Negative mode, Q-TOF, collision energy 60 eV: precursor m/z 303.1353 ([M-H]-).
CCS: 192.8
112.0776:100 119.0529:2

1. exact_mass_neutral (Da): 304.1423
2. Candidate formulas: C16H20N2O4 (+0.9 ppm), C16H23ClF2O (+6.7 ppm), C7H19F3N8S (+6.7 ppm), C16H20F4O (-8.1 ppm); 29 CHNOPSFCl formulas within 10 ppm
3. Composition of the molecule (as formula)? C16H20N2O4
4. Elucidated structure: C1CCC(C(=O)NCc2ccc(C(=O)NCC(=O)O)cc2)C1
